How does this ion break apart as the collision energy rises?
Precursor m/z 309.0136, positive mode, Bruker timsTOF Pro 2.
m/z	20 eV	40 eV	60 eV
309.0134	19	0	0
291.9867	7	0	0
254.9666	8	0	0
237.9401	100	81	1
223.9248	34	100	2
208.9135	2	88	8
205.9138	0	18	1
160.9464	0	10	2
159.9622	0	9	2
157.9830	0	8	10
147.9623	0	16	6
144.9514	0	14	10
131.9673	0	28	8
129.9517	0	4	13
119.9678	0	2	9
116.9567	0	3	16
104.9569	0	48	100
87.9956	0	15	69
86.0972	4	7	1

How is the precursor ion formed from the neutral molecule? [M+H]+
Major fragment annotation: 237.9401 C6H5ClNO3S2+, 223.9248 C5H3ClNO3S2+, 208.9135 C5H2ClO3S2+, 205.9138 C5HClNO2S2+, 157.9830 C6H5ClNS+, 144.9514 C5H2ClOS+, 116.9567 C4H2ClS+
From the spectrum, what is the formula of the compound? C10H13ClN2O3S2
Suggested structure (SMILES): CN(CC1CC1)C(=O)c1cc(Cl)sc1S(N)(=O)=O
